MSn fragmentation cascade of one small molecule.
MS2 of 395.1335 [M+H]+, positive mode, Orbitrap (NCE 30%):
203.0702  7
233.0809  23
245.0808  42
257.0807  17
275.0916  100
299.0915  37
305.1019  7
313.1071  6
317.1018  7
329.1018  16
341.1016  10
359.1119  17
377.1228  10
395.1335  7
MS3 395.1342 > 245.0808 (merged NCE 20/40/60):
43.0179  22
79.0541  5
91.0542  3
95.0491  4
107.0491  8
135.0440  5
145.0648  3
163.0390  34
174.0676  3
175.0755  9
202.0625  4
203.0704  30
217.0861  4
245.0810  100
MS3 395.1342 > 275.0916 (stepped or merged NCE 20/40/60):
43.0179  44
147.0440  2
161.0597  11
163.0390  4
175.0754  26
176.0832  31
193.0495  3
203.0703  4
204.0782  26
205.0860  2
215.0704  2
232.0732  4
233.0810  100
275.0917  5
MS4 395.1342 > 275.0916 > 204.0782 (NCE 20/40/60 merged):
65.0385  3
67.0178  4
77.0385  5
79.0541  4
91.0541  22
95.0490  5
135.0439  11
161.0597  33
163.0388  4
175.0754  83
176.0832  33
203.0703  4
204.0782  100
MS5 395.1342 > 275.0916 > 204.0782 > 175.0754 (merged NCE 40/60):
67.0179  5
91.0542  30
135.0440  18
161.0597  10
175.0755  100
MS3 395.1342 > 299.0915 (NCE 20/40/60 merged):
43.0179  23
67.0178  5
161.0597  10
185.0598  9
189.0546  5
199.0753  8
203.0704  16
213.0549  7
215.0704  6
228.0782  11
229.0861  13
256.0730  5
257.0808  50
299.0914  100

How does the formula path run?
C19H23O9+ -(C5H10O5)-> C14H13O4+
C19H23O9+ -(C4H8O4)-> C15H15O5+ -(C3H3O2)-> C12H12O3+ -(CHO)-> C11H11O2+
C19H23O9+ -(C2H8O4)-> C17H15O5+
Question: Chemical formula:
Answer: C19H22O9
Question: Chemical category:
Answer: Organooxygen compounds / Carbohydrates and carbohydrate conjugates
Question: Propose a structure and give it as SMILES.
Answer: CC(=O)Cc1cc(=O)c2c(C)cc(O)c(C3OC(CO)C(O)C(O)C3O)c2o1
Question: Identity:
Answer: Aloeresin B
Question: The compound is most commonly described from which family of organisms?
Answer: Asphodelaceae
